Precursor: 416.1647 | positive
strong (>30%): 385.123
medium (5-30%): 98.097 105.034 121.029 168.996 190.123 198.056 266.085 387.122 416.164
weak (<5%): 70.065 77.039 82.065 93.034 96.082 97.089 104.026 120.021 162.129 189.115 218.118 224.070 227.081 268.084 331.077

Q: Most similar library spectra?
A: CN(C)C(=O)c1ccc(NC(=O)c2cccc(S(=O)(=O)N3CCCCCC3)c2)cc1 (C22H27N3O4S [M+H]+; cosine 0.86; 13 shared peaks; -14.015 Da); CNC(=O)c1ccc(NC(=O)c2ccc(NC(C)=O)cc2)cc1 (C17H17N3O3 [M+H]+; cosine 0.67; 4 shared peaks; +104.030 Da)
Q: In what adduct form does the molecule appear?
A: [M+H]+
Q: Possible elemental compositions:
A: C13H27ClFN7O3S (+1.3 ppm), C15H24F3N3O7 (+1.9 ppm), C21H25N3O4S (+2.0 ppm), C15H25ClF3N5O3 (-5.7 ppm), C12H24F3N9S2 (+6.3 ppm); 144 CHNOPSFCl formulas within 10 ppm
Q: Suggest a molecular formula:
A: C21H25N3O4S
Q: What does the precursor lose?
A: CH5N (methylamine) to 385.123
Q: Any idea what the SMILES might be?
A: CNC(=O)c1ccc(NC(=O)c2cccc(S(=O)(=O)N3CCCCCC3)c2)cc1
Q: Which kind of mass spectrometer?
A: Bruker timsTOF Pro 2
Q: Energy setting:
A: stepped 20/40/60 eV
Q: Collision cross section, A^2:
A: 195.3
